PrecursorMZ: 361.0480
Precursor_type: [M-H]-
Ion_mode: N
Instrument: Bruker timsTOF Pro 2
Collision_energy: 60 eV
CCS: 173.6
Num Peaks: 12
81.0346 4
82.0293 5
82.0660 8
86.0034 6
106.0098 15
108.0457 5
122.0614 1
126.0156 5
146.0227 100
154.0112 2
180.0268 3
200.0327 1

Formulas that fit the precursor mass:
C14H13F3N2O4S (+1.3 ppm), C11H11F5N2O6 (+4.3 ppm), C15H20FO3PS2 (-6.3 ppm), C13H11N6O5P (+6.7 ppm), C10H20Cl2N4O4S (-8.2 ppm); 160 CHNOPSFCl formulas within 10 ppm
What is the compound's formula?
C14H13F3N2O4S
Peak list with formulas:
146.0227 C6H3F3N-; 126.0156 C6H2F2N-; 106.0098 C6HFN-; 82.0293 C4H4NO-; 81.0346 C5H5O-
Functional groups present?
amide; sulfone; benzene ring; aryl fluoride
Annotated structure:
Cc1cc(CS(=O)(=O)C(C)C(=O)Nc2ccc(F)c(F)c2F)no1
